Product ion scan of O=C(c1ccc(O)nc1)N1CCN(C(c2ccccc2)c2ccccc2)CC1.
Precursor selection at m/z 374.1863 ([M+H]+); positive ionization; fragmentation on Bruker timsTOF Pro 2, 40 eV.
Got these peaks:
TALL (> 30 %): [167.0871 [C13H11+]]
MEDIUM (5–30 %): [111.0557 [C5H7N2O+] 166.0799 [C13H10+] 178.0996 [C9H12N3O+]]
SHORT (≤ 5 %): [122.0596 150.0685 [C7H8N3O+] 152.0608 152.0681 164.0834 [C8H10N3O+]]
